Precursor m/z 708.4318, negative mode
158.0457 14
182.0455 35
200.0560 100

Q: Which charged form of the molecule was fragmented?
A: [M-H]-
Q: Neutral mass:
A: 709.4401
Q: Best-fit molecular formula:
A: C38H63NO11
Q: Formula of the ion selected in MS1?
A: C38H62NO11-
Q: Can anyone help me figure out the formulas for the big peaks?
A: 200.0560 C8H10NO5-; 182.0455 C8H8NO4-; 158.0457 C6H8NO4-
Q: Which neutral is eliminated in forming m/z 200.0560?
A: C30H52O6
Q: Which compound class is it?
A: Prenol lipids / Triterpenoids
Q: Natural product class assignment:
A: Terpenoids / Triterpenoids
Q: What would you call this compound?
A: Fasciculic acid C
Q: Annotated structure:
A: CC(O)(CC(=O)NCC(=O)O)CC(=O)OC1C(O)CC2(C)C3=C(CCC2C1(C)C)C1(C)CCC(C(CO)CCC(O)C(C)(C)O)C1(C)C(O)C3
Q: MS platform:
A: Orbitrap ID-X
Q: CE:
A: NCE 20
